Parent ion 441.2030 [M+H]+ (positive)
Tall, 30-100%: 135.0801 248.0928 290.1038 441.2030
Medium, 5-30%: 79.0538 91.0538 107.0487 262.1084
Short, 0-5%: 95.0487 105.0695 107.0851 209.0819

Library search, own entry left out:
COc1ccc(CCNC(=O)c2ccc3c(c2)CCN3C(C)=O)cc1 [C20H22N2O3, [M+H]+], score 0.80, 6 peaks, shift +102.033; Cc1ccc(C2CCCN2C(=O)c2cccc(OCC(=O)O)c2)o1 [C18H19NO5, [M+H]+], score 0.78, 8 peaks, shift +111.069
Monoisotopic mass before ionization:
440.1961
From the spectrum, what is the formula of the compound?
C25H24N6O2
Note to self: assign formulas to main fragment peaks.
290.1038 C16H12N5O+; 248.0928 C14H10N5+; 135.0801 C9H11O+; 107.0487 C7H7O+; 79.0538 C6H7+
Structure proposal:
CCOc1cccc(CNC(=O)CCc2nnc3c4cc(-c5ccccc5)nn4ccn23)c1
Which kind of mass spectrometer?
Orbitrap ID-X
Which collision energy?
stepped or merged NCE 20/30/60
